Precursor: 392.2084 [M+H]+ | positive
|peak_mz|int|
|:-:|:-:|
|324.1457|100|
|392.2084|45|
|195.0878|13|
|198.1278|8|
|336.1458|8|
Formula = C22H25N5O2
Precursor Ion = C22H26N5O2+
Name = 3,12-Dihydroroquefortine
Smiles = c1cccc2c1NC1N3C(=O)C(Cc4cnc[nH]4)NC(=O)C3CC21C(C)(C)C=C
Instrument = Orbitrap ID-X
Collision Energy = NCE 20
